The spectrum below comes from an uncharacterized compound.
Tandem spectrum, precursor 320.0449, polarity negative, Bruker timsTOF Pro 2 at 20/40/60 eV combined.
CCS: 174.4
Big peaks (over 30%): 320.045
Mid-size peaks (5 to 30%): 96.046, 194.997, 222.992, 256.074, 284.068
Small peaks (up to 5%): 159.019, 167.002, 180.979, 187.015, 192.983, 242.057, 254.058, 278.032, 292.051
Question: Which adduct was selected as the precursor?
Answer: [M-H]-
Question: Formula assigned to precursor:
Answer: C14H11ClN3O4-
Question: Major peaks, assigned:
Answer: 292.051 C13H11ClN3O3-; 284.068 C14H10N3O4-; 256.074 C13H10N3O3-; 222.992 C9H4ClN2O3-; 194.997 C8H4ClN2O2-; 159.019 C8H3N2O2-; 96.046 C5H6NO-
Question: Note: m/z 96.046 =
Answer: C5H6NO-
Question: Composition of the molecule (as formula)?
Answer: C14H12ClN3O4
Question: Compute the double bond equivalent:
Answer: 10
Question: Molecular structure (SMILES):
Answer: Cc1nc(C)c(C(=O)Nc2cc3c(cc2Cl)NC(=O)CO3)o1
